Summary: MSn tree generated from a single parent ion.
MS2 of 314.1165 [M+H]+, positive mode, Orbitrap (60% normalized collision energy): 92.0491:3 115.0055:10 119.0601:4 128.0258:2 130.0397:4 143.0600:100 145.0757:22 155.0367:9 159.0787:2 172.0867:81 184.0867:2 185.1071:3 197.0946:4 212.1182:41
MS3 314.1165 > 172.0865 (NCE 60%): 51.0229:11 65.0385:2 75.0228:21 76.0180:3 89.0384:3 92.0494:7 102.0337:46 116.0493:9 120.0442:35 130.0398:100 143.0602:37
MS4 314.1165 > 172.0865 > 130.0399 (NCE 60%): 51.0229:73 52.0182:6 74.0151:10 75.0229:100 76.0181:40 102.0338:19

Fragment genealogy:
C16H17ClN5+ -(C6H7ClN2)-> C10H10N3+ -(C3H6)-> C7H4N3+
Formula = C16H16ClN5
Name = 2-{3-[(4-chloro-1H-pyrazol-1-yl)methyl]azetidin-1-yl}-3-methylquinoxaline
Smiles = Cc1nc2ccccc2nc1N1CC(Cn2cc(Cl)cn2)C1
